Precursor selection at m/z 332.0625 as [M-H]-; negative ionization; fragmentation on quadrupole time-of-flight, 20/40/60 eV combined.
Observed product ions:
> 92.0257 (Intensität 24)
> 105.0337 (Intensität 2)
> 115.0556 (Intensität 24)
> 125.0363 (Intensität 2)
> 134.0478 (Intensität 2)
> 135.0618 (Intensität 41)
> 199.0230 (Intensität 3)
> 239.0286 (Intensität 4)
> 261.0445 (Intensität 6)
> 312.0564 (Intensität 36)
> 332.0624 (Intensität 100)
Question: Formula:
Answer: C14H12FN5O2S
Question: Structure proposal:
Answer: O=S(=O)(Nc1nc2ncccn2n1)c1ccc(C2CC2)cc1F
